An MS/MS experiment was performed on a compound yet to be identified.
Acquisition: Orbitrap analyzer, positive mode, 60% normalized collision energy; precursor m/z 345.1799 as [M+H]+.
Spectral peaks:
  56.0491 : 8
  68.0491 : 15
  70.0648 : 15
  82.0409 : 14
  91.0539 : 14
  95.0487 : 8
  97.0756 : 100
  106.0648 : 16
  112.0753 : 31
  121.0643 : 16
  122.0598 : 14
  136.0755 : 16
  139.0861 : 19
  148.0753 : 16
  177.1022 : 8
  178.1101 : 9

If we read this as [M+H]+, the neutral should be 345.1799 - 1.0073 = 344.1726 Da.
Against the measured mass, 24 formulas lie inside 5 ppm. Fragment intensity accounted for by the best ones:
C13H25N6O3P +0.1 ppm, 100%
C14H25ClN6O2 -0.4 ppm, 100%
C12H21FN8O3 +1.6 ppm, 100%
C19H24N2O4 -2.9 ppm, 100%
C15H20N8O2 +4.9 ppm, 100%
Although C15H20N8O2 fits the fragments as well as C19H24N2O4 does, the formula is C19H24N2O4 (-2.9 ppm, RDBE 9).
The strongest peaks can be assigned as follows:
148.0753 C9H10NO+, loss of C10H15NO3
139.0861 C7H11N2O+, loss of C12H14O3
136.0755 C8H10NO+, loss of C11H15NO3
121.0643 C8H9O+, loss of C11H16N2O3
112.0753 C6H10NO+, loss of C13H15NO3
106.0648 C7H8N+, loss of C12H17NO4
97.0756 C5H9N2+, loss of C14H16O4
All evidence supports C19H24N2O4 with the connectivity Cc1ccccc1OCC(=O)N1CCN(CC(O)c2ccco2)CC1.
Stereoisomers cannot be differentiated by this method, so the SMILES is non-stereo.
